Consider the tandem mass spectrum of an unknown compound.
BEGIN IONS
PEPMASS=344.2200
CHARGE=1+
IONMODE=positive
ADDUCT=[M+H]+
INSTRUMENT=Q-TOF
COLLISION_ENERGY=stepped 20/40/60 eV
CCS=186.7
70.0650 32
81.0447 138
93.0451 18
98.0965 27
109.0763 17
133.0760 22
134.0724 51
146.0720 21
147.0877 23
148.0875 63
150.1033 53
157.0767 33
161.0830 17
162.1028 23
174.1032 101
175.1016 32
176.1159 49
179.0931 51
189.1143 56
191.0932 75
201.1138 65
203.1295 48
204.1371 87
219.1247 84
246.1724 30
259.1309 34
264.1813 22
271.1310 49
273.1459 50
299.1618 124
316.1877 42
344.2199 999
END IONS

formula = C17H25N7O
smiles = CN(C)C1CCN(c2nc(C(=O)NCc3cc[nH]n3)nc(C)c2C)C1
